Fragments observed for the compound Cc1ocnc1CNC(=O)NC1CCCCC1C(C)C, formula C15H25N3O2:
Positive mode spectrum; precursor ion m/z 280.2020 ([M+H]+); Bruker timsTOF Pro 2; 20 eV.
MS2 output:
{96.045, 1000}
{113.072, 957}
CCS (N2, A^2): 169.8
